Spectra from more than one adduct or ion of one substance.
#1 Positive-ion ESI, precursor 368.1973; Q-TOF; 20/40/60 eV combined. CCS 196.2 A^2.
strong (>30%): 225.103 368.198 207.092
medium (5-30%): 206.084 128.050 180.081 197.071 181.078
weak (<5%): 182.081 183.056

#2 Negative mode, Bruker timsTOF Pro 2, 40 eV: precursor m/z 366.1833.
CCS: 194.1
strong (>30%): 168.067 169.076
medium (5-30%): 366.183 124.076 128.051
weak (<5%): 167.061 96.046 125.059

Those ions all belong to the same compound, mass 367.1900 from 368.1973 as [M+H]+; 367.1906 from 366.1833 as [M-H]-.
{"formula": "C21H25N3O3", "fragments": "from the [M+H]+ precursor, 225.103 C14H13N2O+, 207.092 C14H11N2+, 206.084 C14H10N2+, 180.081 C13H10N+, 128.050 C9H6N+", "smiles": "C1CC(NC(=O)c2cc3ccccc3nc2N2CCCC2)CCC1C(=O)O"}
